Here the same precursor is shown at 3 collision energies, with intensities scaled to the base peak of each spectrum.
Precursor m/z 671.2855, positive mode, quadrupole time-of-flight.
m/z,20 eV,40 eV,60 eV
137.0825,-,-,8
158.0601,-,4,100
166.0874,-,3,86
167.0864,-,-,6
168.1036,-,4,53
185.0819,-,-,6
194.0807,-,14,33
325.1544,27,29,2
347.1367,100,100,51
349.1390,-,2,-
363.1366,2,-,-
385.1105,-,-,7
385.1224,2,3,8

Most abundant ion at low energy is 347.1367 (C19H20N2NaO3+); at high energy it is 158.0601 (C10H8NO+).
Identify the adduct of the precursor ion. [2M+Na]+
Identify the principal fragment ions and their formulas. 347.1367 C19H20N2NaO3+, 194.0807 C10H12NO3+, 168.1036 C9H14NO2+, 166.0874 C9H12NO2+, 158.0601 C10H8NO+
What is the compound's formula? C19H20N2O3
2D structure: COc1ccc(N(C)C(=O)c2c(C)[nH]c3ccccc23)cc1OC
